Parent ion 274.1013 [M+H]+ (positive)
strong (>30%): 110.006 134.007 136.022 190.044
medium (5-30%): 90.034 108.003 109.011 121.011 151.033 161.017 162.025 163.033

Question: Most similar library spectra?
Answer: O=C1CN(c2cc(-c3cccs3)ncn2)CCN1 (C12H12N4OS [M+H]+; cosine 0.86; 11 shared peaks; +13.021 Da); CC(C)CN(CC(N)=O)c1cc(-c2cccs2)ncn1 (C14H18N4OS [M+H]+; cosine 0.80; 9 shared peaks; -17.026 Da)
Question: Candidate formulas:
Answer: C9H18F2NO4P (-0.5 ppm), C14H15N3OS (+1.6 ppm), C11H16FN3O2S (-2.6 ppm), C11H13F2N3O3 (+5.6 ppm), C9H21FNO3PS (-8.6 ppm); 28 CHNOPSFCl formulas within 10 ppm
Question: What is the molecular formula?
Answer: C14H15N3OS
Question: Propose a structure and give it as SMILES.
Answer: OC12CC1CCN(c1cc(-c3cccs3)ncn1)C2
Question: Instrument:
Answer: Bruker timsTOF Pro 2
Question: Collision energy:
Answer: 60 eV
Question: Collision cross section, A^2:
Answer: 163.3
